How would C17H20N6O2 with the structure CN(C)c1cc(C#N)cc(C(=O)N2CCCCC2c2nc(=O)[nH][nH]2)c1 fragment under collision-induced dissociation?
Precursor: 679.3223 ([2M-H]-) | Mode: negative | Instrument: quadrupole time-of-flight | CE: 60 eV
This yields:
145.0782 4
150.0673 18
188.0826 9
339.1577 100
